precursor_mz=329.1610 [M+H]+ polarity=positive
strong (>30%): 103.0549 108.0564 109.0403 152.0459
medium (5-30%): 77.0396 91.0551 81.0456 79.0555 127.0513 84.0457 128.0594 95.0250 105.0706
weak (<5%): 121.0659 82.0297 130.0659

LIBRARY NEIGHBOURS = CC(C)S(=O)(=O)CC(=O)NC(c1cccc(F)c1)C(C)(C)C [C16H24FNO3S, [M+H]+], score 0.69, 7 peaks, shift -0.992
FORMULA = C17H20N4O3
SMILES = COc1nccc(NC(=O)N2CC(C)OC(c3ccccc3)C2)n1
INSTRUMENT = Bruker timsTOF Pro 2
COLLISION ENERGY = 60 eV
CCS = 185.4
